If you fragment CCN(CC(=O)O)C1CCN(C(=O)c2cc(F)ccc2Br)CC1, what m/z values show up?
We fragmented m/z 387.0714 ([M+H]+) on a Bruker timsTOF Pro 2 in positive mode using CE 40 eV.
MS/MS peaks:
172.940 (3)
200.935 (100)
229.961 (6)
284.008 (9)
CCS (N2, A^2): 180.7
